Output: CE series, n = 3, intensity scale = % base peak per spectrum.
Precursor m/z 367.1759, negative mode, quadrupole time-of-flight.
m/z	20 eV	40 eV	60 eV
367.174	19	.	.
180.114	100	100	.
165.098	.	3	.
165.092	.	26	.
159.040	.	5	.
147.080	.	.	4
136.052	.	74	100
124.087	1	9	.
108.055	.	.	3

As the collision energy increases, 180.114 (C9H14N3O-) gives way to 136.052 (C6H6N3O-) as the dominant ion.
Adduct:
[M-H]-
Fragmentation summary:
180.114 C9H14N3O-; 136.052 C6H6N3O-
What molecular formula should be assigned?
C18H23F3N4O
Q: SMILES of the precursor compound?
Cc1nn(C)c(C)c1NC(=O)C(C)N(C)Cc1ccc(C(F)(F)F)cc1
